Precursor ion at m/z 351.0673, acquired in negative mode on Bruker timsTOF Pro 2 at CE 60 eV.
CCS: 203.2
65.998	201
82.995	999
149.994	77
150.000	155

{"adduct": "[M-H]-", "formula": "C16H12N6O2S", "precursor_ion": "C16H11N6O2S-", "fragments": "150.000 C7H4NOS-; 82.995 C4H3S-; 65.998 C3NO-", "groups": "amide; benzene ring; thiophene", "smiles": "Cn1nnnc1-c1cccc(NC(=O)c2cc(-c3cccs3)on2)c1", "name": "N-[3-(1-methyl-1H-1,2,3,4-tetrazol-5-yl)phenyl]-5-(thiophen-2-yl)-1,2-oxazole-3-carboxamide"}
